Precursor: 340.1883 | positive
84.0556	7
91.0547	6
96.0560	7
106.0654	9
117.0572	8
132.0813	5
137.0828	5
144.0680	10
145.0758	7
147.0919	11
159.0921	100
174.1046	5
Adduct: [M+H]+
Formula: C17H21N7O
Smiles: Cc1cccc2nc(CNC(=O)C3Cn4c(C)nnc4CN3)n(C)c12
Instrument: Bruker timsTOF Pro 2
Collision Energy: 60 eV
Ccs: 175.4
